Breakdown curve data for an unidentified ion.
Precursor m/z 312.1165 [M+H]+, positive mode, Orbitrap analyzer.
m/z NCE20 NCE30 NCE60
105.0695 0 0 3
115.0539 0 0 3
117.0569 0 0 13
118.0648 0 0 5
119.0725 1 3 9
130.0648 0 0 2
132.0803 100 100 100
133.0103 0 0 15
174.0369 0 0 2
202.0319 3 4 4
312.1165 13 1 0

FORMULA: C17H17N3OS
SMILES: Cc1sc(NC(=O)CN2CCc3ccccc32)c(C#N)c1C
